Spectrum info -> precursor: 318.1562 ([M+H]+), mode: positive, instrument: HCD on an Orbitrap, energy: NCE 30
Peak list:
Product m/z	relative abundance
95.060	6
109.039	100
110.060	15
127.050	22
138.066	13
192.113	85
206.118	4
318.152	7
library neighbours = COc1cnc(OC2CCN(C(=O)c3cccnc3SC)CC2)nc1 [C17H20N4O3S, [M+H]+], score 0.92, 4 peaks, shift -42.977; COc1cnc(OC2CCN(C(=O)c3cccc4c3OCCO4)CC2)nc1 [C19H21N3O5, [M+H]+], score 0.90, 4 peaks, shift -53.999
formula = C15H19N5O3
fragments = 192.113 C10H14N3O+; 138.066 C6H8N3O+; 127.050 C5H7N2O2+; 110.060 C6H8NO+; 109.039 C5H5N2O+
smiles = COc1cnc(OC2CCN(C(=O)c3cncn3C)CC2)nc1
name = 5-methoxy-2-{[1-(1-methyl-1H-imidazole-5-carbonyl)piperidin-4-yl]oxy}pyrimidine
